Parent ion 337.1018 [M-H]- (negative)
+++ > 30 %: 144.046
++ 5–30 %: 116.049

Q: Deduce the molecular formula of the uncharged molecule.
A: C19H18N2O2S
Q: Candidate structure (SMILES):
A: CSc1ccccc1C(C)NC(=O)c1cc2ccccc2c(=O)[nH]1
Q: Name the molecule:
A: N-[(1R)-1-[2-(methylsulfanyl)phenyl]ethyl]-1-oxo-1,2-dihydroisoquinoline-3-carboxamide
Q: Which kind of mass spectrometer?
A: Bruker timsTOF Pro 2
Q: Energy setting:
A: 60 eV
Q: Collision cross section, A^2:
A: 207.0
